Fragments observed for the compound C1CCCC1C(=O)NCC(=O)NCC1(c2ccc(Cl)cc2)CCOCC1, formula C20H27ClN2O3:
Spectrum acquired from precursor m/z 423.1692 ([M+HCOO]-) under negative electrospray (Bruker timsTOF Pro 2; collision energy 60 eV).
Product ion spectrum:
major, >30%: m/z 159.081 [C11H11O-] 195.059 [C11H12ClO-]
moderate, 5-30%: m/z 129.068 [C5H9N2O2-] 129.071 [C10H9-]
minor, <5%: m/z 165.046 181.100 377.166 [C20H26ClN2O3-]
